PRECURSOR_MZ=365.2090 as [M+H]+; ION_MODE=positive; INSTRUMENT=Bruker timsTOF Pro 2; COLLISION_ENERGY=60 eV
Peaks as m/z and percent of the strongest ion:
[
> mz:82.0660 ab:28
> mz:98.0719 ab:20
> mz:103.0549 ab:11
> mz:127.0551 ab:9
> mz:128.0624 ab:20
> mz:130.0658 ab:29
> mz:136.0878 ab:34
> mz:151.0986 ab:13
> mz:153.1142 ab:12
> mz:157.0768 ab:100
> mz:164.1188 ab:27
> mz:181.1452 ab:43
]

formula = C20H24N6O
smiles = CCn1cnnc1C1CCN(C(=O)Cc2ccc(-n3cccn3)cc2)CC1
